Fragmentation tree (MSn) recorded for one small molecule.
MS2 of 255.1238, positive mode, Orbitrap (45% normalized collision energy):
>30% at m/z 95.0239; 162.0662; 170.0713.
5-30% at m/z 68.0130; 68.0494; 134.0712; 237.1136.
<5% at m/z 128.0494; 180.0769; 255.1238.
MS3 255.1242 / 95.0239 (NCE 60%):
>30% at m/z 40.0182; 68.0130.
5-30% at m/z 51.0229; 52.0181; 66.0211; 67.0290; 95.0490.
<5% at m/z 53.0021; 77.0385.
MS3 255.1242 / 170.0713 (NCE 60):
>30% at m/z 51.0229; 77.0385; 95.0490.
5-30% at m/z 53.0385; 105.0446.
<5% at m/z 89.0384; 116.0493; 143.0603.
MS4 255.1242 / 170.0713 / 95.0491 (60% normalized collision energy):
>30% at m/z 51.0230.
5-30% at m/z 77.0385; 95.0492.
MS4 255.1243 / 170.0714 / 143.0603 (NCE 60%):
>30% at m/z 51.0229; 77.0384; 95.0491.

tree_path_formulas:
C14H15N4O+, minus C4H7NO gives C10H8N3+, minus CHN gives C9H7N2+
Question: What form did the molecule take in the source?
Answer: [M+H]+
Question: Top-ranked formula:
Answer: C14H14N4O
Question: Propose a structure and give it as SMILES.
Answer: Nc1nc(C2CC2)ncc1C(=O)Nc1ccccc1
